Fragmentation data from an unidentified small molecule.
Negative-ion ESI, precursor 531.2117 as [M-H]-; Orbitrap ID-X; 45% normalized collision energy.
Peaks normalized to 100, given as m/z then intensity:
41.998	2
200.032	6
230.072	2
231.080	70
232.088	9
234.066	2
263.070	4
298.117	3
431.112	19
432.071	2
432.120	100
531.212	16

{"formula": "C29H27F3N6O", "smiles": "Cc1ccc(C(=O)Nc2ccc(CN3CCN(C)CC3)c(C(F)(F)F)c2)cc1C#Cc1cnc2cccnn12", "name": "Ponatinib"}
